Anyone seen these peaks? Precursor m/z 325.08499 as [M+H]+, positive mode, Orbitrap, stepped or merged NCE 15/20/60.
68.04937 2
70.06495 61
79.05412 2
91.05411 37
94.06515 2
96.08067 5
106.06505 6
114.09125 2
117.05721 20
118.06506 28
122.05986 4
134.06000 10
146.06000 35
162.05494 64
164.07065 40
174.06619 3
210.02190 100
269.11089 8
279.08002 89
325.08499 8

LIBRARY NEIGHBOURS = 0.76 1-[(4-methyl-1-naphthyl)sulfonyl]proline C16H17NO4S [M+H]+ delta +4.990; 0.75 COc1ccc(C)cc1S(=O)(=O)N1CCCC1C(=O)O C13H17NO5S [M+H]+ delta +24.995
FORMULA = C14H16N2O5S
NEUTRAL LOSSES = CH2O2 (formic acid (or H2O + CO)) to 279.08002
DIAGNOSTIC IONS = 91.05411 = benzyl/tropylium, 70.06495 = pyrrolinium (proline/pyrrolidine immonium)
GROUPS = carboxylic acid; lactam; sulfonamide; benzene ring; pyrrolidine
SMILES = CN1C(=O)Cc2cc(S(=O)(=O)N3CCCC3C(=O)O)ccc21
